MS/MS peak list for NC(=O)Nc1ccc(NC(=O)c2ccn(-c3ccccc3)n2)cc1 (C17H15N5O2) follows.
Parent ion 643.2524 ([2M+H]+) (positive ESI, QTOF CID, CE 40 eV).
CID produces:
171.056 [1000] C10H7N2O+
188.083 [160] C10H10N3O+
279.125 [189] C16H15N4O+
305.105 [44] C17H13N4O2+
322.131 [370] C17H16N5O2+
